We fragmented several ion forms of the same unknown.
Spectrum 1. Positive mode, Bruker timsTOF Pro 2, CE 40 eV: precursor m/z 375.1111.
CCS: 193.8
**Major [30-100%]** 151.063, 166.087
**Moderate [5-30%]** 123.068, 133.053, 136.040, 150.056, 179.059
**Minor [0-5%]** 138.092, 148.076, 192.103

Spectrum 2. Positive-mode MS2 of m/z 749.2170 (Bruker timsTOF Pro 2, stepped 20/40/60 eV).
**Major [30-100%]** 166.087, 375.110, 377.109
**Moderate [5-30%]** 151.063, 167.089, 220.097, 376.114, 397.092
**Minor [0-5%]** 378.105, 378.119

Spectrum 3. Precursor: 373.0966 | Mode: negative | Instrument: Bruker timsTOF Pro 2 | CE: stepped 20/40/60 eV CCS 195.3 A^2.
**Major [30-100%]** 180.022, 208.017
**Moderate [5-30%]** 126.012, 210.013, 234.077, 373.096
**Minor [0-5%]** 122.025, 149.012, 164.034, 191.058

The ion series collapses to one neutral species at 374.1038 from 375.1111 as [M+H]+, 374.1049 from 749.2170 as [2M+H]+, 374.1039 from 373.0966 as [M-H]-.
formula	C19H19ClN2O4
fragments	from the [M+H]+ precursor, 166.087 C9H12NO2+, 150.056 C8H8NO2+, 138.092 C8H12NO+, 136.040 C7H6NO2+
smiles	COc1ccc(N2CC(C(=O)Nc3ccc(Cl)cc3)CC2=O)c(OC)c1
